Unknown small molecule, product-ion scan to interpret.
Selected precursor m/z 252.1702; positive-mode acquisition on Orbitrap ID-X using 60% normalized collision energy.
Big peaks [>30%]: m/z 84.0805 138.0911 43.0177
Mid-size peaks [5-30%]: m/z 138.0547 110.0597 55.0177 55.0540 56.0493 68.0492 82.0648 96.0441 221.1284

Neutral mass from [M+H]+: 252.1702 - 1.0073 = 251.1629 Da.
Even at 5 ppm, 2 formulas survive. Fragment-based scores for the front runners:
C8H22ClN7 +1.6 ppm, 38%
C13H21N3O2 -1.8 ppm, 100%
Anyone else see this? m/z 138.0911 fits C8H12NO+ from C13H21N3O2 but nothing from C8H22ClN7.
The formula C13H21N3O2 best accounts for the observed fragments, at -1.8 ppm and RDBE 5.
Fragment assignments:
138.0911 C8H12NO+, loss of C5H10N2O
138.0547 C7H8NO2+, loss of C6H14N2
110.0597 C6H8NO+, loss of C7H14N2O
84.0805 C5H10N+, loss of C8H12N2O2
68.0492 C4H6N+, loss of C9H16N2O2
56.0493 C3H6N+, loss of C10H16N2O2
55.0540 C4H7+, loss of C9H15N3O2
55.0177 C3H3O+, loss of C10H19N3O
43.0177 C2H3O+, loss of C11H19N3O
Taken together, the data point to CNCC1CCCN1C(=O)CCc1cc(C)on1 (C13H21N3O2).
